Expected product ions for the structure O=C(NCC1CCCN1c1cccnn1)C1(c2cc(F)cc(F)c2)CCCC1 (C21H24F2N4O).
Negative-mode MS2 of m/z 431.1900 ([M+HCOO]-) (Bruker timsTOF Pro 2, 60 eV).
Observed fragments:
113.0201=15 [C6H3F2-] | 153.0515=89 [C9H7F2-] | 179.0684=97 [C11H9F2-] | 181.0839=100 [C11H11F2-]
CCS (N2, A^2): 200.8
